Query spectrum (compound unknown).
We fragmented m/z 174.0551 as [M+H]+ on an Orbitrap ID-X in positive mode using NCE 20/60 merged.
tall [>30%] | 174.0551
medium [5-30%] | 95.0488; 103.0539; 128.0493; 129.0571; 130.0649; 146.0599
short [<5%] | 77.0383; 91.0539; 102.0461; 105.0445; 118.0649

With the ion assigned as [M+H]+, the free molecule has mass 174.0551 - 1.0073 = 173.0478.
How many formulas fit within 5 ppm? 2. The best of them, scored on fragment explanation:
C10H7NO2 +0.8 ppm, 98%
C5H10F3NS -4.5 ppm, 0%
The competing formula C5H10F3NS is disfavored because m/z 130.0649, explained by C10H7NO2 as C9H8N+, is not a subformula ion of it.
Top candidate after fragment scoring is C10H7NO2 at +0.8 ppm with RDBE 8.
Fragments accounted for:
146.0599 C9H8NO+, loss of carbon monoxide (CO)
130.0649 C9H8N+, loss of carbon dioxide (CO2)
129.0571 C9H7N+, loss of CHO2
128.0493 C9H6N+, loss of formic acid (or H2O + CO) (CH2O2)
Taken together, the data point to Isoquinoline-6-carboxylic acid (C10H7NO2; O=C(O)c1ccc2cnccc2c1).
